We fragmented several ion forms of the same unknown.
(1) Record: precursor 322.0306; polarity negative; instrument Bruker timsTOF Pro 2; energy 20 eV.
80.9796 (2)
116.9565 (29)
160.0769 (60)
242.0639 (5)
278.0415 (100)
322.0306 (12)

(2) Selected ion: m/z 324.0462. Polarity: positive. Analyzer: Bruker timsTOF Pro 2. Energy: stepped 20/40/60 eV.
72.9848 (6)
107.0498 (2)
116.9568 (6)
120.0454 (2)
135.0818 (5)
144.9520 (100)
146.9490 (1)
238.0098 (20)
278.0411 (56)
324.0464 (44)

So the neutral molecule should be 323.0379 from 322.0306 as [M-H]-; 323.0389 from 324.0462 as [M+H]+.
{"formula": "C15H14ClNO3S", "fragments": "from the [M+H]+ precursor, 278.0411 C14H13ClNOS+, 238.0098 C11H9ClNOS+, 144.9520 C5H2ClOS+, 135.0818 C9H11O+, 116.9568 C4H2ClS+", "smiles": "CC(C)(C(=O)O)c1ccc(NC(=O)c2ccc(Cl)s2)cc1"}
